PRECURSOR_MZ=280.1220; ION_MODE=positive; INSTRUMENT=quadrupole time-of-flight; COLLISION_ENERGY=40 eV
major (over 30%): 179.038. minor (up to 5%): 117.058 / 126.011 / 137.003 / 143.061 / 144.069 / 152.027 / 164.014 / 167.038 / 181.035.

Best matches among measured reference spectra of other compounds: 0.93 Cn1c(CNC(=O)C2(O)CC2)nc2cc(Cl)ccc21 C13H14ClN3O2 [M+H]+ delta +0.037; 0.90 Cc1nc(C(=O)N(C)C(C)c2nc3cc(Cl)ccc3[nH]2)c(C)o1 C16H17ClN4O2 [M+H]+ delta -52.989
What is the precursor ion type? [M+H]+
Identify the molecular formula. C14H18ClN3O
Can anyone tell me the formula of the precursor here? C14H19ClN3O+
Give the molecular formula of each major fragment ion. 179.038 C9H8ClN2+; 144.069 C9H8N2+
Which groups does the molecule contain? amide; benzene ring; imidazole; aryl chloride
Deduced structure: Cn1c(CNC(=O)C(C)(C)C)nc2cc(Cl)ccc21
